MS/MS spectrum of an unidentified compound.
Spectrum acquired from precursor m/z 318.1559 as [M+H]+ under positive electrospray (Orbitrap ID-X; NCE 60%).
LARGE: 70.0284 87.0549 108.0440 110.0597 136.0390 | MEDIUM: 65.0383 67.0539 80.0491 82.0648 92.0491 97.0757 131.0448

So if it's [M+H]+, the molecule itself is 318.1559 - 1.0073 = 317.1486 Da.
A 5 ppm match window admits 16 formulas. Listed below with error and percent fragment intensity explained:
C15H19N5O3 -0.5 ppm, 100%
C10H20ClN9O +2.2 ppm, 96%
C12H20FN5O4 -4.1 ppm, 100%
Equal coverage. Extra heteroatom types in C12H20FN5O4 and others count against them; C15H19N5O3 stands (-0.5 ppm, RDBE 9).
Here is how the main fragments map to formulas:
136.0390 C7H6NO2+, loss of C8H14N4O
110.0597 C6H8NO+, loss of C9H12N4O2
108.0440 C6H6NO+, loss of C9H14N4O2
97.0757 C5H9N2+, loss of C10H11N3O3
87.0549 C3H7N2O+, loss of C12H13N3O2
82.0648 C5H8N+, loss of C10H12N4O3
80.0491 C5H6N+, loss of C10H14N4O3
70.0284 C3H4NO+, loss of C12H16N4O2
67.0539 C5H7+, loss of C10H13N5O3
Annotation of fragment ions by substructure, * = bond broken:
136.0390 *C(=O)NCC(*)c1ccco1
110.0597 *NCC(*)c1ccco1
108.0440 *NCC(*)c1ccco1
97.0757 *n1nc(C)cc1C
Result: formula C15H19N5O3, SMILES Cc1cc(C)n(C(CNC(=O)N2CCNC2=O)c2ccco2)n1
